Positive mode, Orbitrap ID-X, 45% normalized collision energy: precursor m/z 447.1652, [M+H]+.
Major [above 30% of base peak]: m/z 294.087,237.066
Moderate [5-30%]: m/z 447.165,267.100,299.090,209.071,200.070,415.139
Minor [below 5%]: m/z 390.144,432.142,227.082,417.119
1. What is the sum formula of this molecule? C24H22N4O5
2. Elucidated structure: n1(-c2ccc(C)cc2)c(=O)n(C)c(=O)c2cc(C(=O)Nc3ccc(OC)cc3OC)cnc21
